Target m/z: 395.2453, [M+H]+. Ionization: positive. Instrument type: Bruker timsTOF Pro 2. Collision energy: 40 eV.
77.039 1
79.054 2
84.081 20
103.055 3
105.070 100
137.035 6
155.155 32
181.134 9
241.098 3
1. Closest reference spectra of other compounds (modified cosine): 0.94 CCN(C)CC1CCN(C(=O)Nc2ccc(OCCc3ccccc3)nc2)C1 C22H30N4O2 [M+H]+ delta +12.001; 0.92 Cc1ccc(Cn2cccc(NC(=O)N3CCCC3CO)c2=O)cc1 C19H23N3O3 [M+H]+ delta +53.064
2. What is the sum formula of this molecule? C23H30N4O2
3. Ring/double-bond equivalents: 11
4. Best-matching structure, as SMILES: O=C(Nc1ccc(OCCc2ccccc2)nc1)N1CCC(CN2CCCC2)C1
5. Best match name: N-[6-(2-phenylethoxy)pyridin-3-yl]-3-[(pyrrolidin-1-yl)methyl]pyrrolidine-1-carboxamide
